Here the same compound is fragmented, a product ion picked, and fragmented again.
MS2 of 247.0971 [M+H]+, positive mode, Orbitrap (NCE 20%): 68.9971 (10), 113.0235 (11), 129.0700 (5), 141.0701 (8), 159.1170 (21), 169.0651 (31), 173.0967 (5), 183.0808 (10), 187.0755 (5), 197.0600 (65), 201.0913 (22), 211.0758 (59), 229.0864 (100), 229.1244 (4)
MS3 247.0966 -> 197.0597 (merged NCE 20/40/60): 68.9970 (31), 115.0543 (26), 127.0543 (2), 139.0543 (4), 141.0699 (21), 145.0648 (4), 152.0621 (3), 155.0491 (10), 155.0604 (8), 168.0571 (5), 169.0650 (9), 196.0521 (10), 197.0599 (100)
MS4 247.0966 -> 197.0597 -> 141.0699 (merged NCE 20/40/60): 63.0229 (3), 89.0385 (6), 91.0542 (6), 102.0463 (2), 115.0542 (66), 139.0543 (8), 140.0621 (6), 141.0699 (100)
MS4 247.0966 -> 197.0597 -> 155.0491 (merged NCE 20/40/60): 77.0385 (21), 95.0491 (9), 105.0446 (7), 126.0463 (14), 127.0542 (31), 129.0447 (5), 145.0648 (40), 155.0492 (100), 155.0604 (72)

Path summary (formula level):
C14H15O4+ -(CH6O2)-> C13H9O2+ -(C2O2)-> C11H9+
C14H15O4+ -(CH6O2)-> C13H9O2+ -(C2H2O)-> C11H7O+
Provide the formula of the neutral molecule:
C14H14O4
Candidate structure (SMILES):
COC1=CC(=O)OC(C=Cc2ccccc2)C1O
Compound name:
(2S,3S)-3-hydroxy-4-methoxy-2-[(E)-2-phenylethenyl]-2,3-dihydropyran-6-one
